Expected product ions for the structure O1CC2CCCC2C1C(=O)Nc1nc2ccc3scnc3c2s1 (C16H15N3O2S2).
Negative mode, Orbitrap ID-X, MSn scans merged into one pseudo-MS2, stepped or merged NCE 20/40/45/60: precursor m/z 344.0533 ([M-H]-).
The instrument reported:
Large [over 30%] at m/z 205.9853 [C8H4N3S2-] 344.0529 [C16H14N3O2S2-].
Medium [5 to 30%] at m/z 145.9944 173.0053 178.9743.
Small [up to 5%] at m/z 57.9756 81.9757 204.9775.
